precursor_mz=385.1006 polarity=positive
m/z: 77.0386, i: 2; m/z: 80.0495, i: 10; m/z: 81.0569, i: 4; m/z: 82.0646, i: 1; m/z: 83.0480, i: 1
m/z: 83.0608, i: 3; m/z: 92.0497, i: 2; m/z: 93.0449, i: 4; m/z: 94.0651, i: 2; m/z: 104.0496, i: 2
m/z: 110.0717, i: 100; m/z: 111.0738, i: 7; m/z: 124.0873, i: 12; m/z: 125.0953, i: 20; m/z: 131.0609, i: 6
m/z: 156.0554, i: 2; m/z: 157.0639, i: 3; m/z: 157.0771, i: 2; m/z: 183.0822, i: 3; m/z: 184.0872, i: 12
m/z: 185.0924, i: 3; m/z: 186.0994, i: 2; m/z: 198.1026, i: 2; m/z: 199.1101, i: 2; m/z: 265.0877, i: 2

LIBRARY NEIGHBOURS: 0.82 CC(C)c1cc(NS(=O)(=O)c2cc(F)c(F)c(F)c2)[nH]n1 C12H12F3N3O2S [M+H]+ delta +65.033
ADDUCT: [M+H]+
FORMULA: C15H20N4O4S2
PRECURSOR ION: C15H21N4O4S2+
FRAGMENTS: 124.0873 C6H10N3+; 110.0717 C5H8N3+; 93.0449 C5H5N2+; 80.0495 C5H6N+
DIAGNOSTIC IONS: 77.0386 = phenyl
SMILES: CC(C)c1cc(NS(=O)(=O)c2ccc(S(=O)(=O)NC3CC3)cc2)[nH]n1
INSTRUMENT: Bruker timsTOF Pro 2
COLLISION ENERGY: 60 eV
CCS: 198.2
